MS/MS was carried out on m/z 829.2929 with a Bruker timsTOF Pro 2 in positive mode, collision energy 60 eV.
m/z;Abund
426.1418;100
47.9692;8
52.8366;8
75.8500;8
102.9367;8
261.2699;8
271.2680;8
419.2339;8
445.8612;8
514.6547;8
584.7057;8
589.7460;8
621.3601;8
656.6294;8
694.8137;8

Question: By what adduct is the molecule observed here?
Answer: [2M+Na]+
Question: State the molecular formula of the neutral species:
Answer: C23H21N3O4
